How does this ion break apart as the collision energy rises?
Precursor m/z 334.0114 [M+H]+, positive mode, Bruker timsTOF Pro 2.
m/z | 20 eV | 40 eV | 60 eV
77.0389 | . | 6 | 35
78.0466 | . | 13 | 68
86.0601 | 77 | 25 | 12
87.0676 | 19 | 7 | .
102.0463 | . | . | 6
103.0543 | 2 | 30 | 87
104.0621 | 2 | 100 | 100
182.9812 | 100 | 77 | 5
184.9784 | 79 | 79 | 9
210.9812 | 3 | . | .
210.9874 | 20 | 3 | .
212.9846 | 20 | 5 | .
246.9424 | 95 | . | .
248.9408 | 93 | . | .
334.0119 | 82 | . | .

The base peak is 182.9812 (C8H8Br+) when the collision energy is low and 104.0621 (C8H8+) when it is high.
{"fragments": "182.9812 C8H8Br+; 104.0621 C8H8+; 103.0543 C8H7+; 87.0676 C4H9NO+; 86.0601 C4H8NO+; 77.0389 C6H5+", "formula": "C12H16BrNO3S", "name": "4-(5-bromo-2,4-dimethylbenzenesulfonyl)morpholine", "smiles": "Cc1cc(C)c(S(=O)(=O)N2CCOCC2)cc1Br"}
